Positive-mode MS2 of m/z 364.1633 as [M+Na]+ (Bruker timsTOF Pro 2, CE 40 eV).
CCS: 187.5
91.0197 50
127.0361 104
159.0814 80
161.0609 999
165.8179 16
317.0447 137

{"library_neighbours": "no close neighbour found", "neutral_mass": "341.1739", "candidate_formulas": "C19H23N3O3 (+0.4 ppm), C13H25F2N3O5 (-6.3 ppm), C19H23F4N (-7.6 ppm); 42 CHNOPSFCl formulas within 10 ppm", "formula": "C19H23N3O3", "fragments": "161.0609 C10H9O2+; 91.0197 C6H3O+", "smiles": "c1cc(OC)cc2c1CN(C(=O)c1ccnn1C1CCCC1)CCO2"}
